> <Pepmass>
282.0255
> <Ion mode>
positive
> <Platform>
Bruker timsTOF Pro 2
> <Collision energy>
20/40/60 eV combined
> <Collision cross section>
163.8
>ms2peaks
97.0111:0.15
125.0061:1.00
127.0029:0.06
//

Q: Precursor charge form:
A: [M+H]+
Q: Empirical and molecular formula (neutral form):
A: C12H11NO3S2
Q: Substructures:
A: ester; amide; methoxy; thiophene
Q: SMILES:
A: COC(=O)c1csc(NC(=O)c2cscc2C)c1
